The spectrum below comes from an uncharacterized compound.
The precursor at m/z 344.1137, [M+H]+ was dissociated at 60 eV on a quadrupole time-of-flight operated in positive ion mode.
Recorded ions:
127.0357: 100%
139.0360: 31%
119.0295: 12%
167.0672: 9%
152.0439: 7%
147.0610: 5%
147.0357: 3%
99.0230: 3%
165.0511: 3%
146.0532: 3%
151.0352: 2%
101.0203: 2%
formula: C16H19F2NO3S
smiles: CC1C(NC(=O)C2(c3ccc(F)cc3F)CCC2)CCS1(=O)=O
